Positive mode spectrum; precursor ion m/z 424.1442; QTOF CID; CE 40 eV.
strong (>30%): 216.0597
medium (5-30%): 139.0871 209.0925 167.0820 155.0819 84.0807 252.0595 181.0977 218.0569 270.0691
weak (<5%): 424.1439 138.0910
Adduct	[M+H]+
Formula	C21H21N5O3S
Smiles	O=C(CCN1C(=O)NC2(CCCC2)C1=O)Nc1ccc(-c2cn3ccsc3n2)cc1
